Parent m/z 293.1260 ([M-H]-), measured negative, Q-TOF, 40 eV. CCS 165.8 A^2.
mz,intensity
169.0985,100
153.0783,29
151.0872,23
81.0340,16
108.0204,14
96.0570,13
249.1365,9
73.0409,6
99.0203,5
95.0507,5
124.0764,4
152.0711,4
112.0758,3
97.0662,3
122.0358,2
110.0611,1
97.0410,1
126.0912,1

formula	C13H18N4O4
smiles	O=C(O)Cn1ccc(NC(=O)CN2CCCCCC2=O)n1
